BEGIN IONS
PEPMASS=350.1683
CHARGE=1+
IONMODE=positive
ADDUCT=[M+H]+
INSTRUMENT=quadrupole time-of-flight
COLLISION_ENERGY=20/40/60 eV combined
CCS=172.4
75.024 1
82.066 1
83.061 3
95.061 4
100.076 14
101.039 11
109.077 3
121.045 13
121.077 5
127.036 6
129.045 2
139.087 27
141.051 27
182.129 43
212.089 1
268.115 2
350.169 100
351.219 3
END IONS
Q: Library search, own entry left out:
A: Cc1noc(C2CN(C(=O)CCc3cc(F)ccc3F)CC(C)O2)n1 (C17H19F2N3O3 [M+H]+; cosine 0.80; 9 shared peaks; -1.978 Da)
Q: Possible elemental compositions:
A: C15H22F3N3O3 (-0.9 ppm), C18H21F2N3O2 (+2.4 ppm), C15H28ClN3O2S (+5.6 ppm), C9H25ClFN7O4 (-8.7 ppm), C17H29ClFNOS (-9.2 ppm); 52 CHNOPSFCl formulas within 10 ppm
Q: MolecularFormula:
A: C18H21F2N3O2
Q: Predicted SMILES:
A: Cc1cnn(CC2CN(C(=O)CCc3cc(F)ccc3F)CCO2)c1
